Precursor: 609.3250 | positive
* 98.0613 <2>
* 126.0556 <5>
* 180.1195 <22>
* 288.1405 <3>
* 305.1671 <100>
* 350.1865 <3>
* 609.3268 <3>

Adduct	[2M+H]+
Formula	C17H21FN2O2
Smiles	O=C1CC(C(=O)N2CCC(Cc3ccc(F)cc3)C2)CCN1
Name	4-{3-[(4-fluorophenyl)methyl]pyrrolidine-1-carbonyl}piperidin-2-one
Instrument	Bruker timsTOF Pro 2
Collision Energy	20/40/60 eV combined
Ccs	241.7
